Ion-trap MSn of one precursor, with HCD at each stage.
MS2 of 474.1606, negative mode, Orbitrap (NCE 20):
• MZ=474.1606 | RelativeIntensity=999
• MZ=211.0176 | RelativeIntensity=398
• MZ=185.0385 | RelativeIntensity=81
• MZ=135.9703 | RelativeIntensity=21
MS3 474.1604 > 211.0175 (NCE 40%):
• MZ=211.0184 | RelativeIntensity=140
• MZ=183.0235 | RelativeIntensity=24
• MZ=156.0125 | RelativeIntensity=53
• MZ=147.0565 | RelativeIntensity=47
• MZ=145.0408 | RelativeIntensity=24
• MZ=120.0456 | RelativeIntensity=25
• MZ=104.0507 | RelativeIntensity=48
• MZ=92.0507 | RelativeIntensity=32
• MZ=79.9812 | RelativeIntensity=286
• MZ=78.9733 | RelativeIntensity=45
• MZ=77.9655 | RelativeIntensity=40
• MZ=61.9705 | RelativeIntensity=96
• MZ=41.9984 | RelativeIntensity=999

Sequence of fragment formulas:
C25H24N5O3S- -(C17H17N3)-> C8H7N2O3S-
Adduct	[M-H]-
Formula	C25H25N5O3S
Smiles	NS(=O)(=O)c1cccc(CNC(=O)NCc2cn(Cc3ccccc3)nc2-c2ccccc2)c1
